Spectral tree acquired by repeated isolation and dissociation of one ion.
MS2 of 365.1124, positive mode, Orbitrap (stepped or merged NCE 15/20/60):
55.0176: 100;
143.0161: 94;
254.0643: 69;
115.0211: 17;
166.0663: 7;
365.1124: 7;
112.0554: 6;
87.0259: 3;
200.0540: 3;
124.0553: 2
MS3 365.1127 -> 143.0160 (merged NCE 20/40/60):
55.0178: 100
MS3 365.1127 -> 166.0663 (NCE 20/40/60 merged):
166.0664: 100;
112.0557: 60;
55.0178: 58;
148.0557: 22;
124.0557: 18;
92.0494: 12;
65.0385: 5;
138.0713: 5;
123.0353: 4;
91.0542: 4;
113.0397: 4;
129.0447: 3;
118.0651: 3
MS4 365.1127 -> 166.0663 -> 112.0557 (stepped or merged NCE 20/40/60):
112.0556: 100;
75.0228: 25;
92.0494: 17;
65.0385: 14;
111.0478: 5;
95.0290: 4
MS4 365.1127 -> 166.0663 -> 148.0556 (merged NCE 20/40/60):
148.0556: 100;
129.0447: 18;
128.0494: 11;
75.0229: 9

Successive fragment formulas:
C18H19F2N2O2S+ -(C12H12F2N2)-> C6H7O2S+
C18H19F2N2O2S+ -(C9H10FNOS)-> C9H9FNO+ -(C3H2O)-> C6H7FN+
C18H19F2N2O2S+ -(C9H10FNOS)-> C9H9FNO+ -(H2O)-> C9H7FN+
Question: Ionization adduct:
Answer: [M+H]+
Question: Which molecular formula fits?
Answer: C18H18F2N2O2S
Question: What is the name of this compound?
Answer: 3-{[3-(3-fluoroanilino)-3-oxopropyl]sulfanyl}-N-(3-fluorophenyl)propanamide
Question: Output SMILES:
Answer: O=C(CCSCCC(=O)Nc1cccc(F)c1)Nc1cccc(F)c1
